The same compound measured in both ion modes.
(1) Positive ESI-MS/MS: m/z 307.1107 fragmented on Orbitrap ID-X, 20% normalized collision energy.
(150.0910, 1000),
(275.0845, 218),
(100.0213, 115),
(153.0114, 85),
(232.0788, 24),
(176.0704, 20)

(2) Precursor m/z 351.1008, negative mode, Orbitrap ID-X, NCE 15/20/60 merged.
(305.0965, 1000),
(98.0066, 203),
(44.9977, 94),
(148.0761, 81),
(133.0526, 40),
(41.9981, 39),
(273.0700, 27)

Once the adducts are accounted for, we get 306.1034 from 307.1107 as [M+H]+, 306.1026 from 351.1008 as [M+HCOO]-.
Formula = C15H18N2O3S
Fragments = from the [M+H]+ precursor, 275.0845 C14H15N2O2S+; 153.0114 C6H5N2OS+; 150.0910 C9H12NO+; 100.0213 C4H6NS+
Smiles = COc1cccc(C(CNC(=O)Nc2cccs2)OC)c1
